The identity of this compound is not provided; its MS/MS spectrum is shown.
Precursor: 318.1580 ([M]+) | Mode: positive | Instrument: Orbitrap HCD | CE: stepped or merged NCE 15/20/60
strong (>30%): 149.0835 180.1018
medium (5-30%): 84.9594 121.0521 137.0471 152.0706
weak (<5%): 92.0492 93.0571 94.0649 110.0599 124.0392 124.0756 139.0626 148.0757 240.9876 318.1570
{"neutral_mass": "318.1580", "precursor_ion": "C17H22N2O4+", "fragments": "180.1018 C10H14NO2+; 149.0835 C9H11NO+; 121.0521 C7H7NO+", "formula": "C17H22N2O4", "rdbe": "8", "class": "Phenol ethers / Aminophenyl ethers", "groups": "methoxy; aniline nitrogen; benzene ring", "smiles": "O(CCCOc1ccc(N)cc1OC)c1ccc(N)cc1OC"}
